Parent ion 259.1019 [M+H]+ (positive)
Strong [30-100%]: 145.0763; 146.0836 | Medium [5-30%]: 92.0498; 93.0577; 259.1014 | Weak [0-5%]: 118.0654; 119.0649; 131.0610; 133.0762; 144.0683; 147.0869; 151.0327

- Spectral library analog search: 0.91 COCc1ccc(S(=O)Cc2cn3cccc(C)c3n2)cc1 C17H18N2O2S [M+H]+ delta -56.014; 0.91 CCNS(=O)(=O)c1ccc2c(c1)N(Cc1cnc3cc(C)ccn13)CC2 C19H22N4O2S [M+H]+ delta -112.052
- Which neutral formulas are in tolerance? C8H17F2N2O3P (+0.5 ppm), C13H14N4S (+2.7 ppm), C8H20FN2O2PS (-8.1 ppm); 23 CHNOPSFCl formulas within 10 ppm
- Elemental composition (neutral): C13H14N4S
- Substructures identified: pyridine; imidazole; thiazole
- Translate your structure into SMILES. n12cccc(C)c1ncc2CNc1ncc(C)s1
- Instrument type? Bruker timsTOF Pro 2
- Which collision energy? 20/40/60 eV combined
- CCS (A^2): 158.8
